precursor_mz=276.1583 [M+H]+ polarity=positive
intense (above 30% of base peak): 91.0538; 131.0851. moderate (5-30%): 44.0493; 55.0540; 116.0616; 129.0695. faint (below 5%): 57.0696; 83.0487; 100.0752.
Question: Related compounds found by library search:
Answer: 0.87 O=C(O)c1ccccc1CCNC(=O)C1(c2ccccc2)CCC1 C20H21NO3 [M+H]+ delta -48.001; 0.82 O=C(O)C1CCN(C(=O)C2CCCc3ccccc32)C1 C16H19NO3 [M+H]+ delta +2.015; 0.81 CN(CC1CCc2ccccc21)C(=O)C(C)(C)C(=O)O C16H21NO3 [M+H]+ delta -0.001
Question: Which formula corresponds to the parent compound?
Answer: C16H21NO3
Question: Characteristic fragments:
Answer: 91.0538 = benzyl/tropylium, 57.0696 = butyl cation
Question: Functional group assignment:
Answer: carboxylic acid, amide, benzene ring
Question: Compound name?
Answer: 2-methyl-3-[(1,2,3,4-tetrahydronaphthalen-2-yl)formamido]butanoic acid
Question: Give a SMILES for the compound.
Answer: CC(NC(=O)C1CCc2ccccc2C1)C(C)C(=O)O
Question: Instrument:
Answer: Orbitrap ID-X
Question: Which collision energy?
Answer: NCE 60%
